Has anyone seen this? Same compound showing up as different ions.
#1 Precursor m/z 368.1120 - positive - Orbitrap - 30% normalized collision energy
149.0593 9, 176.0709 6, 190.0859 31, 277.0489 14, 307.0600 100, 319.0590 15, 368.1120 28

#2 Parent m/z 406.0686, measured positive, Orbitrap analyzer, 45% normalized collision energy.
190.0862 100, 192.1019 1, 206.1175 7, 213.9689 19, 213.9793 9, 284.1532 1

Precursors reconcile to 367.1047 from 368.1120 as [M+H]+; 367.1054 from 406.0686 as [M+K]+.
1. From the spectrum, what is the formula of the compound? C20H17NO6
2. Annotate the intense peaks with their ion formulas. from the [M+K]+ precursor, 206.1175 C12H16NO2+; 190.0862 C11H12NO2+
3. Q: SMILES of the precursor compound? CN1CCc2cc3c(cc2C1C1OC(=O)c2c1ccc1c2OCO1)OCO3
4. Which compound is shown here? bicuculline
5. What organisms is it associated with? Fumaria parviflora, Fumaria vaillantii, among others
